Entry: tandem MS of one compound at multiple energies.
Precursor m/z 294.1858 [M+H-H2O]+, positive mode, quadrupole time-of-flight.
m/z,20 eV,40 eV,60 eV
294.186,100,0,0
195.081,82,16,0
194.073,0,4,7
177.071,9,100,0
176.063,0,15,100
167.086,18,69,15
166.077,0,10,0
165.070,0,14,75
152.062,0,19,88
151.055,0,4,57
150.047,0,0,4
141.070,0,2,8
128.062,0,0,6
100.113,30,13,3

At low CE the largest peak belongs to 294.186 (C20H24NO+); by high CE, 176.063 (C14H8+) is largest.
Question: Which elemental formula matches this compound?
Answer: C20H25NO2
Question: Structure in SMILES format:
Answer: c1cccc2c(C3CC3C(=O)N(CC)CC(C)(C)O)cccc12
